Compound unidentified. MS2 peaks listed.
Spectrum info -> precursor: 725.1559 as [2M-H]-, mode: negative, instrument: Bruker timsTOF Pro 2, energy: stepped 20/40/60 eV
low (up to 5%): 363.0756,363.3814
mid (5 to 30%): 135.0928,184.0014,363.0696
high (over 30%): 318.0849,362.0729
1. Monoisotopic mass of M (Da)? 363.0808
2. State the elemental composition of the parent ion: C34H35Cl2N6O4S2-
3. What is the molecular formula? C17H18ClN3O2S
4. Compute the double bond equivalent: 10
5. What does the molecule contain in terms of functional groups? carboxylic acid, benzene ring, pyrrolidine, aryl chloride
6. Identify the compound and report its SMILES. O=C(O)C12CCCC1CN(c1nnc(Cc3ccc(Cl)cc3)s1)C2
